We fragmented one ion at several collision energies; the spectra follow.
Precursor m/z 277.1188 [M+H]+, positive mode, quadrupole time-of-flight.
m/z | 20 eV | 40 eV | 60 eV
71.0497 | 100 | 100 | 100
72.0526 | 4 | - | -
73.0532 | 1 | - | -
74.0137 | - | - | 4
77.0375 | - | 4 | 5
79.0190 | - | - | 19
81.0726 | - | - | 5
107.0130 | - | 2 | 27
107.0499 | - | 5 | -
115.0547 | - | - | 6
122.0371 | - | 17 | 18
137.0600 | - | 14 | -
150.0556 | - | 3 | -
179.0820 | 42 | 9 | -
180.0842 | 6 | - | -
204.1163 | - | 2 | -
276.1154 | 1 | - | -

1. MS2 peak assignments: 179.0820 C9H11N2O2+; 137.0600 C8H9O2+; 122.0371 C7H6O2+; 71.0497 C4H7O+
2. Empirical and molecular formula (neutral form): C14H16N2O4
3. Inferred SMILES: COc1cc(OC)cc(-c2noc(C3CCCO3)n2)c1
